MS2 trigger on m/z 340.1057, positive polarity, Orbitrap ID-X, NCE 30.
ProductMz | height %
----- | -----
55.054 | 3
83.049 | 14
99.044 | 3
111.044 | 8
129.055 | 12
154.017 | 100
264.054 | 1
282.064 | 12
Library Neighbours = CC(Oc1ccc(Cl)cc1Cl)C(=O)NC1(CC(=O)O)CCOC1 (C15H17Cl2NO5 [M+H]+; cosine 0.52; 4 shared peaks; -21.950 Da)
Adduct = [M+H]+
Candidate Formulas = C13H20ClF2N3OS (+0.2 ppm), C15H18ClN3O4 (-0.5 ppm), C8H17F4N5O3S (-1.2 ppm), C9H19ClN7O3P (+2.6 ppm); 34 CHNOPSFCl formulas within 5 ppm
Formula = C15H18ClN3O4
Rdbe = 8
Groups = alcohol, pyrimidine, aryl chloride
Smiles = CC1(C)OC2C(n3ccc4c(Cl)ncnc43)OC(CO)C2(C)O1
